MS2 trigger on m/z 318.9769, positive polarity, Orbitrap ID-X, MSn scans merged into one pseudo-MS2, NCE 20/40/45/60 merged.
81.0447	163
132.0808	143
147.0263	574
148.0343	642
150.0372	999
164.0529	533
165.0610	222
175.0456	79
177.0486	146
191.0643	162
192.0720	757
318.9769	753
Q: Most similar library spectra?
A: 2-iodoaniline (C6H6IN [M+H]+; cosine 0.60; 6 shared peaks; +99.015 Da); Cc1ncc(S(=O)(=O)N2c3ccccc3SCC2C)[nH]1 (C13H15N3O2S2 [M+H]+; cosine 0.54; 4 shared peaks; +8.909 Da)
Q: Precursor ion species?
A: [M+H]+
Q: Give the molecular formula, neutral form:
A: C10H11IN2S
Q: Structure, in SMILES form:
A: N1=CNC=CC1c1c(C)sc(C)c1I
